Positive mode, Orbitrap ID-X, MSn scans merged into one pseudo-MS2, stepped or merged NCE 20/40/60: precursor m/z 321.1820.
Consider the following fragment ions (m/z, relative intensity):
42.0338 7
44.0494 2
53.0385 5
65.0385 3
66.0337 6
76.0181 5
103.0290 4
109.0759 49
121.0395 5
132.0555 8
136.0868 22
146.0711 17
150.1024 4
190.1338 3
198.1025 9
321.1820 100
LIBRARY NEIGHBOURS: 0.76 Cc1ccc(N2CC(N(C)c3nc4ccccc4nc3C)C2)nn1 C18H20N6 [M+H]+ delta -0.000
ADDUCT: [M+H]+
FORMULA: C18H20N6
GROUPS: nitrile; pyridine; pyrrolidine; pyrimidine
SMILES: Cc1ncnc(N2CC3CN(c4cccc(C#N)n4)CC3C2)c1C
